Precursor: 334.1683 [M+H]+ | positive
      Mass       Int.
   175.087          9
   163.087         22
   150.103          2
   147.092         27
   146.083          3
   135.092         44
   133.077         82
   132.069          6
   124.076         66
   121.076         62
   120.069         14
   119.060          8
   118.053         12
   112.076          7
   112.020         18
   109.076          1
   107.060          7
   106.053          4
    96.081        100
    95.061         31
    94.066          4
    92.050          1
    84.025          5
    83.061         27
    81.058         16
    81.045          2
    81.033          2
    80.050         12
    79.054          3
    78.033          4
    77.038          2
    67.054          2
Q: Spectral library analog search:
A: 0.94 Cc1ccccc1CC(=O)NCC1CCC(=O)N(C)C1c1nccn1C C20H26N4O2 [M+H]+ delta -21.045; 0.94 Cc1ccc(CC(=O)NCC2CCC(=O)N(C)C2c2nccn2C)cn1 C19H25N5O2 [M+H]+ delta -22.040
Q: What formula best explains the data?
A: C16H20FN5O2
Q: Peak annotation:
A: 133.077 C8H9N2+; 121.076 C7H9N2+; 96.081 C6H10N+
Q: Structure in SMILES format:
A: CN1C(=O)CCC(CNC(=O)c2cc(F)c[nH]2)C1c1nccn1C
Q: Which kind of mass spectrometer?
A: Bruker timsTOF Pro 2
Q: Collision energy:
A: 60 eV
Q: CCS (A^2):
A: 178.1
